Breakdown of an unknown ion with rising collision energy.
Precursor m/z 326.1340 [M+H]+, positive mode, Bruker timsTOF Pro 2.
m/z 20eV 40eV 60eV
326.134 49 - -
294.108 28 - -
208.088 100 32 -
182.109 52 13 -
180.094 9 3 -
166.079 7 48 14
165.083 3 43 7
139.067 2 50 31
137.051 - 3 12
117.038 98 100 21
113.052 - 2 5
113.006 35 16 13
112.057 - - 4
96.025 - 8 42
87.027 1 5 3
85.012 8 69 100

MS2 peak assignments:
294.108 C14H17FN3OS+, 208.088 C10H11FN3O+, 182.109 C9H13FN3+, 166.079 C8H9FN3+, 165.083 C9H10FN2+, 139.067 C7H8FN2+, 137.051 C7H6FN2+, 117.038 C5H9OS+
Write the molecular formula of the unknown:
C15H20FN3O2S
Top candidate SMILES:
COC1(C(=O)N2CCN(c3cccc(F)n3)CC2)CCSC1
